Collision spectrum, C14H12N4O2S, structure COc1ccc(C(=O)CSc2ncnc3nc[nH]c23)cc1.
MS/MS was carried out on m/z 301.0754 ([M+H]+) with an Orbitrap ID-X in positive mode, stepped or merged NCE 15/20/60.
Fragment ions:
{"masses": [77.038, 79.054, 91.054, 92.025, 95.049, 105.045, 119.035, 121.065, 125.060, 135.044, 165.023, 193.017, 301.075], "heights": [5, 2, 2, 3, 11, 4, 3, 21, 7, 100, 8, 6, 37]}
